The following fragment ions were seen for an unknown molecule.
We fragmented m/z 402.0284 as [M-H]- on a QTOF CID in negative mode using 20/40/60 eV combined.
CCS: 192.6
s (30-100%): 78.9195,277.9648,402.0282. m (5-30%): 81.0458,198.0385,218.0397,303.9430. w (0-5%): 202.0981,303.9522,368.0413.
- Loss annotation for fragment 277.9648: C6H8N2O
- Which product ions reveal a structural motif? 78.9195 = bromide
- Which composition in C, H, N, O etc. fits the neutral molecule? C18H18BrN3OS
- Count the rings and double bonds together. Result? 11
- Propose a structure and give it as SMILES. CC(C)(C#N)CNC(=O)c1cccnc1SCc1ccc(Br)cc1
